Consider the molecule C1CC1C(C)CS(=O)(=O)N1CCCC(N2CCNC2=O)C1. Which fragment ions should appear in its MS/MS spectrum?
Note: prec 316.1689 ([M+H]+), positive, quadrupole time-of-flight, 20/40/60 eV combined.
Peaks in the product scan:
Short at m/z 166.160.
Medium at m/z 83.086 [C6H11+]	198.070 [C8H12N3OS+]	230.121 [C11H20NO2S+]	252.207	316.169 [C14H26N3O3S+].
Tall at m/z 84.081 [C5H10N+]	170.129 [C8H16N3O+].
Ion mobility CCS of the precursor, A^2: 172.1
